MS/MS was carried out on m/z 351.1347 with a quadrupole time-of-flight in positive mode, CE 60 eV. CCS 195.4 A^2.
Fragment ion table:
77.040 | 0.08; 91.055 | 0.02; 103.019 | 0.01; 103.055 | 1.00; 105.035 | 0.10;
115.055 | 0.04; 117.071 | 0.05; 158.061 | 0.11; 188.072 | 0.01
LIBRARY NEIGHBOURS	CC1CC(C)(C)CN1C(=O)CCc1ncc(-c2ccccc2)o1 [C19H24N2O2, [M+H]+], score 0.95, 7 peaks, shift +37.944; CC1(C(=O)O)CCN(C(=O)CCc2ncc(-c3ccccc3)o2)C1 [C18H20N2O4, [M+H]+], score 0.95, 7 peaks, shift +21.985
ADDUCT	[M+H]+
FORMULA	C20H18N2O4
DIAGNOSTIC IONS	105.035 = benzoyl, 77.040 = phenyl
SMILES	COC(=O)c1ccc(NC(=O)CCc2ncc(-c3ccccc3)o2)cc1
